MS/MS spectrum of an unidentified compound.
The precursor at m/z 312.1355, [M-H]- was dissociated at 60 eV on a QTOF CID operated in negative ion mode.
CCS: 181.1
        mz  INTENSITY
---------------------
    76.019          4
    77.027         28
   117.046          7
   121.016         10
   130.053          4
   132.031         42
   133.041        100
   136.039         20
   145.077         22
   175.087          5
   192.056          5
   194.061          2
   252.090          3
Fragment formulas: 145.077 C9H9N2-, 136.039 C7H6NO2-, 133.041 C7H5N2O-, 132.031 C7H4N2O-, 77.027 C5H3N-. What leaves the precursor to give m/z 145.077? C8H9NO3. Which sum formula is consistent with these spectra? C17H19N3O3. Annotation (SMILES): CCCNc1ccccc1NC(=O)c1ccc(C(=O)OC)nc1.
